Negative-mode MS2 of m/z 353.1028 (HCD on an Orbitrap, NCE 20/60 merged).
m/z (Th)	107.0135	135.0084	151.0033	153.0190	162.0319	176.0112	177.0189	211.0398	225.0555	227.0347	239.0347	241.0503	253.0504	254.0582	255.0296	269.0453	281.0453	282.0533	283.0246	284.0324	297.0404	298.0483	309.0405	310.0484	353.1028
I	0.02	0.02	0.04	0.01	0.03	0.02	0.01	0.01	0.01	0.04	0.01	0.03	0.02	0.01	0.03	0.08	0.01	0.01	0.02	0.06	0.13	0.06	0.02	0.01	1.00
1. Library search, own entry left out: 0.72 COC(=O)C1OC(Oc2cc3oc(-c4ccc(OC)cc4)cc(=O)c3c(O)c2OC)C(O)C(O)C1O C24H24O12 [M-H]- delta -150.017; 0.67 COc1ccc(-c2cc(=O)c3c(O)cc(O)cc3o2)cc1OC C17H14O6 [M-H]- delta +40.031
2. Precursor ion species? [M-H]-
3. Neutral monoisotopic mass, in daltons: 354.1103
4. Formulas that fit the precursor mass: C18H20F2O3S (-0.1 ppm), C10H16F2N6O6 (+0.4 ppm), C20H18O6 (-0.7 ppm), C15H19ClN4O4 (+1.7 ppm), C19H13F3N4 (+2.4 ppm); 51 CHNOPSFCl formulas within 5 ppm
5. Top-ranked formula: C20H18O6
6. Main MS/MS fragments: 298.0483 C16H10O6-, 297.0404 C16H9O6-, 284.0324 C15H8O6-, 269.0453 C15H9O5-, 255.0296 C14H7O5-, 241.0503 C14H9O4-, 151.0033 C7H3O4-
7. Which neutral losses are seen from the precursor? C4H8 (butene) to 297.0404
8. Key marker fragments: 151.0033 = flavonoid A-ring RDA ion (1,3A-)
9. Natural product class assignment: Shikimates and Phenylpropanoids / Isoflavonoids / Isoflavones
10. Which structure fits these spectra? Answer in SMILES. CC(C)=CCc1cc(-c2coc3cc(O)cc(O)c3c2=O)cc(O)c1O
11. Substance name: Glycyrrhisoflavone
12. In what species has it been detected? Glycyrrhiza uralensis, Glycyrrhiza inflata
